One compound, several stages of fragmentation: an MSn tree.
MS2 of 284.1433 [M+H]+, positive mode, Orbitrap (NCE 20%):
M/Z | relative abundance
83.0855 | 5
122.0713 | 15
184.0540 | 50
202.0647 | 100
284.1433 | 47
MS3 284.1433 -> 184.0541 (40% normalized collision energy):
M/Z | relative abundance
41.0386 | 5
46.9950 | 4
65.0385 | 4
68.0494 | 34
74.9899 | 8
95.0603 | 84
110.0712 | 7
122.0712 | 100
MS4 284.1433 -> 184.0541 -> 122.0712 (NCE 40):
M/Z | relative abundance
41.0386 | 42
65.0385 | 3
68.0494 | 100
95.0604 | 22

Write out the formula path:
C13H22N3O2S+ -(C6H12O)-> C7H10N3OS+ -(CH2OS)-> C6H8N3+
FORMULA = C13H21N3O2S
SMILES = O=S(=O)(CCn1cc(C2CC2)nn1)C1CCCCC1
